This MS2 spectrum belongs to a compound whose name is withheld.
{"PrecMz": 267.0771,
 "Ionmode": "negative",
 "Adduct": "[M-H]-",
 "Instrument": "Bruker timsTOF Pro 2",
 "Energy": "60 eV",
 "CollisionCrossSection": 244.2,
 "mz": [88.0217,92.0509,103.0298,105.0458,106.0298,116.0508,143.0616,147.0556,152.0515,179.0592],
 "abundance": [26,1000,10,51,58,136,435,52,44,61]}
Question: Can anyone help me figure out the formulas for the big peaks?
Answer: 147.0556 C8H7N2O-, 143.0616 C9H7N2-
Question: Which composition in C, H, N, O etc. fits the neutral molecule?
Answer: C15H12N2O3
Question: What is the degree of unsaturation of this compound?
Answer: 11
Question: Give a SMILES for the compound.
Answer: Cc1ccc(-c2nn(-c3ccccc3)cc2C(=O)O)o1
